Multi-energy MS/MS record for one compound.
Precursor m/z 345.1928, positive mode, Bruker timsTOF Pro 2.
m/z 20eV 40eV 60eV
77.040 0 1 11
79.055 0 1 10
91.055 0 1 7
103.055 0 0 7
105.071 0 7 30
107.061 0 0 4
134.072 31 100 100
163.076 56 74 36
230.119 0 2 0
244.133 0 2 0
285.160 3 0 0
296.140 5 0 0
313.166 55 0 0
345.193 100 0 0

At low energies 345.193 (C18H25N4O3+) dominates the spectrum; 134.072 (C7H8N3+) does so at high energies.
1. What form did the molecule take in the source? [M+H]+
2. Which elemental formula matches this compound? C18H24N4O3
3. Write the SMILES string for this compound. COCc1nc2n(n1)CC(NC(=O)c1cc(C)c(OC)c(C)c1)CC2
